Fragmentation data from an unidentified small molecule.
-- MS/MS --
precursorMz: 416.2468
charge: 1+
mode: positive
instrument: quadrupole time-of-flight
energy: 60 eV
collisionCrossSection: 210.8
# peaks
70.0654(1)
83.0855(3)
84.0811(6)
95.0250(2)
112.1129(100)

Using [M+H]+, the arithmetic 416.2468 - 1.0073 gives 415.2395 Da for M.
Elemental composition C22H30FN5O2 (+2.8 ppm, RDBE 10), picked from 61 formulas within 10 ppm.
My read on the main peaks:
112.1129 C7H14N+, loss of C15H17FN4O2
84.0811 C5H10N+, loss of C17H21FN4O2; tetrahydropyridinium (piperidine type)
83.0855 C6H11+, loss of C16H20FN5O2
Final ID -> c1c(NC(=O)CN2CCCCC2C)ccc(F)c1NC(=O)c1cnn(C(C)(C)C)c1 | C22H30FN5O2
Configuration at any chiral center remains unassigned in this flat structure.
